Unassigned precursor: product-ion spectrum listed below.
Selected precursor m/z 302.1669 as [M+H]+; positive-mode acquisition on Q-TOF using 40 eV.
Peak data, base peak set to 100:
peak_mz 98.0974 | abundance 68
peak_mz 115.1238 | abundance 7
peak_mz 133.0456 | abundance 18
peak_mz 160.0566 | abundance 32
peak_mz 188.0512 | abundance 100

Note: [M+H]+ assumed; M = 302.1669 - 1.0073 = 301.1596 Da.
Tolerance 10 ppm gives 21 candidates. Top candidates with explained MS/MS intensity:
C17H20FN3O +1.9 ppm, 100%
C7H18F3N9O +3.3 ppm, 100%
C9H24FN5O3S +4.1 ppm, 92%
C10H17F2N9 +7.1 ppm, 86%
C12H23N5O2S +7.9 ppm, 100%
While C17H20FN3O and C7H18F3N9O explain an equal share of the peaks, the assignment goes to C17H20FN3O (+1.9 ppm, RDBE 9).
Fragment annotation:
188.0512 C11H7FNO+, loss of C6H14N2
160.0566 C10H7FN+, loss of C7H14N2O
115.1238 C6H15N2+, loss of C11H6FNO
98.0974 C6H12N+, loss of C11H9FN2O
This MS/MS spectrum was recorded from NCC1CCN(C(=O)c2c[nH]cc2-c2ccc(F)cc2)CC1, which has the formula C17H20FN3O.
